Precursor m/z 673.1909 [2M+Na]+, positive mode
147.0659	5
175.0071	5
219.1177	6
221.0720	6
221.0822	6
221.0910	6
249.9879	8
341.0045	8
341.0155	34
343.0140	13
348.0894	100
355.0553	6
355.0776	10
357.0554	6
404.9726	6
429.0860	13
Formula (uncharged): C16H15N5OS. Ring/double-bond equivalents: 12. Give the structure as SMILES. c1ccc2c(c1)N(C(=O)C(C)Sc1ncnc3[nH]cnc13)CC2. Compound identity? 1-(2,3-dihydro-1H-indol-1-yl)-2-(9H-purin-6-ylsulfanyl)propan-1-one. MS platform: Bruker timsTOF Pro 2. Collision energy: 40 eV. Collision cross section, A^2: 239.3.
